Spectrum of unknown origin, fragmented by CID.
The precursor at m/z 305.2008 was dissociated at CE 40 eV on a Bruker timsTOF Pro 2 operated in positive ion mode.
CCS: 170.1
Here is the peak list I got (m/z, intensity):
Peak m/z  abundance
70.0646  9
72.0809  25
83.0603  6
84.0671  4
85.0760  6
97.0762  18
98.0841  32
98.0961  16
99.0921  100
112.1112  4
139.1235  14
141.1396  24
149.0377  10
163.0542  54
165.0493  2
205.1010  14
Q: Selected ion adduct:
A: [M+H]+
Q: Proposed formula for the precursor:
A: C13H29N4O2S+
Q: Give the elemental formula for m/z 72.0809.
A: C4H10N+
Q: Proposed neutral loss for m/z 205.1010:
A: C5H12N2
Q: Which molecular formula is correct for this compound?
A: C13H28N4O2S
Q: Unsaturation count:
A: 2
Q: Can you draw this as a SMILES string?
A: CC(C)CN1CCN(S(=O)(=O)N2CCN(C)CC2)CC1
